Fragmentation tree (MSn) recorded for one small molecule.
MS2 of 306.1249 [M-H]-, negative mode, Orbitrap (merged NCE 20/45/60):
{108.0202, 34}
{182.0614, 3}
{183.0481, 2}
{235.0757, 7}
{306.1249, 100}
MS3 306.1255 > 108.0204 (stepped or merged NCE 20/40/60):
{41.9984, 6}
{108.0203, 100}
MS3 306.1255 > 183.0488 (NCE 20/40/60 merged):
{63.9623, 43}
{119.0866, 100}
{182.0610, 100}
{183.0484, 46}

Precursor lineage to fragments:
C18H16N3O2- -(C14H14O)-> C4H2N3O-
formula	C18H17N3O2
smiles	O=C(Nc1cnn(C2CCOC2)c1)c1cccc2ccccc12
